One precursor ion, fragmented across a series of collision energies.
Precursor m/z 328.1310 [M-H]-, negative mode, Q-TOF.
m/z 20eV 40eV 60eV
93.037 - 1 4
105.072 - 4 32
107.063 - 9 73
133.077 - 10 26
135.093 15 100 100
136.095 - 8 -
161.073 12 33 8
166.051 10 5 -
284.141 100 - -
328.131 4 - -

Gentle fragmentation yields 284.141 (C16H18N3O2-) as the main ion, while stronger fragmentation makes 135.093 (C8H11N2-) the main ion.
FRAGMENTS: 284.141 C16H18N3O2-, 161.073 C9H9N2O-, 135.093 C8H11N2-, 133.077 C8H9N2-, 107.063 C6H7N2-
FORMULA: C17H19N3O4
SMILES: O=C(O)C1c2ccoc2CCN1C(=O)Cc1n[nH]c2c1CCCC2
